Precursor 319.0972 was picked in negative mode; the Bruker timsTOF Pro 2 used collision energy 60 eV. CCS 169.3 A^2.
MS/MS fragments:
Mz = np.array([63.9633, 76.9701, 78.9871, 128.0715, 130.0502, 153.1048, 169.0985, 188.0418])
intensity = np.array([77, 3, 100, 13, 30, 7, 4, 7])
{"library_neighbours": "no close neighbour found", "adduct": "[M-H]-", "formula": "C12H20N2O6S", "fragments": "169.0985 C8H13N2O2-, 153.1048 C8H13N2O-, 130.0502 C5H8NO3-, 128.0715 C6H10NO2-, 78.9871 CH3O2S-, 76.9701 CHO2S-, 63.9633 O2S-", "name": "4-(1-methanesulfonylpiperidine-2-carbonyl)morpholine-2-carboxylic acid", "smiles": "CS(=O)(=O)N1CCCCC1C(=O)N1CCOC(C(=O)O)C1"}
